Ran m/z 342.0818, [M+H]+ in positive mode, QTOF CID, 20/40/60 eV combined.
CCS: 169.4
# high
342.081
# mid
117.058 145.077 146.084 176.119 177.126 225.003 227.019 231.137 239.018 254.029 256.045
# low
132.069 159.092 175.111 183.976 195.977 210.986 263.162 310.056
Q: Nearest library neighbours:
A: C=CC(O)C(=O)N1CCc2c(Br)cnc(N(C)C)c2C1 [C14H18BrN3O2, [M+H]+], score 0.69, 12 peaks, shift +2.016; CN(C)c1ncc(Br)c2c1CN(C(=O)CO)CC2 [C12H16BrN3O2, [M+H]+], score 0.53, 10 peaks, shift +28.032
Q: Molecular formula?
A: C14H20BrN3O2
Q: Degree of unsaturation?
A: 6
Q: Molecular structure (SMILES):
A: COC(C)C(=O)N1CCc2c(Br)cnc(N(C)C)c2C1
Q: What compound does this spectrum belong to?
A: 1-[5-bromo-8-(dimethylamino)-1,2,3,4-tetrahydro-2,7-naphthyridin-2-yl]-2-methoxypropan-1-one
